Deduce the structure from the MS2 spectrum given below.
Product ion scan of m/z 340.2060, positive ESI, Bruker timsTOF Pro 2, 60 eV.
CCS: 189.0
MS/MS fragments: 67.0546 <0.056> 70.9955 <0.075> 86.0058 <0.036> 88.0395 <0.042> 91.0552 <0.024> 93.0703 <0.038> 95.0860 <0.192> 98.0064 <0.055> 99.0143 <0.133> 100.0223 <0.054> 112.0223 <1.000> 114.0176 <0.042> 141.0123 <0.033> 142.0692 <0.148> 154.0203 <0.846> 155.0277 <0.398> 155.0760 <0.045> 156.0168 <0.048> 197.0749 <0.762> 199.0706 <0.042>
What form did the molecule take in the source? [M+H]+
Neutral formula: C17H29N3O2S
Predicted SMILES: CC(C)Cc1ncc(CNC(=O)N(C)CC2CCCCC2O)s1
